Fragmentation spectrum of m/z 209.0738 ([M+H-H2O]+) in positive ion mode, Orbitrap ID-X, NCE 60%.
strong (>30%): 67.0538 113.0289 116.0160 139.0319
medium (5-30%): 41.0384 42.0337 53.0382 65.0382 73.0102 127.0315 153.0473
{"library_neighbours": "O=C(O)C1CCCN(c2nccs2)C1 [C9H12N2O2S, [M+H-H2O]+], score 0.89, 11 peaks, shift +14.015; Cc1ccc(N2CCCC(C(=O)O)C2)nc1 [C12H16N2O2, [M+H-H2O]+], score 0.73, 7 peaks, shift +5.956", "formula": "C10H14N2O2S", "fragments": "153.0473 C7H9N2S+; 139.0319 C6H7N2S+; 127.0315 C5H7N2S+; 67.0538 C5H7+; 65.0382 C5H5+; 53.0382 C4H5+; 42.0337 C2H4N+; 41.0384 C3H5+", "smiles": "Cc1csc(N2CCCC(C(=O)O)C2)n1"}
